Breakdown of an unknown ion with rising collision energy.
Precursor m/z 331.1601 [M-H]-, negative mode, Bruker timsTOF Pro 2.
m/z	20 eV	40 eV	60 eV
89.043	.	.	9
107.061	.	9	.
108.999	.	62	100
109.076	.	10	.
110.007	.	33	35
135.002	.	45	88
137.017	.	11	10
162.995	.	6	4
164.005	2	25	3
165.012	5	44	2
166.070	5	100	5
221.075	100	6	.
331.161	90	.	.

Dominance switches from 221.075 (C11H13N2OS-) to 108.999 (C5H3NS-) across the collision energy range.
Question: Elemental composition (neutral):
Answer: C17H24N4OS
Question: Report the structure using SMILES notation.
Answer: CC(C)(C)Sc1cc(CNC(=O)N2CCC(C#N)CC2)ccn1
